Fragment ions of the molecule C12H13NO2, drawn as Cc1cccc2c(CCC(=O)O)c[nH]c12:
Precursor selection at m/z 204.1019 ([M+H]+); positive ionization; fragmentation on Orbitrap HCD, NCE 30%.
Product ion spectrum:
over 30%: 144.080 | 5 to 30%: 55.018 / 158.096 | up to 5%: 186.091
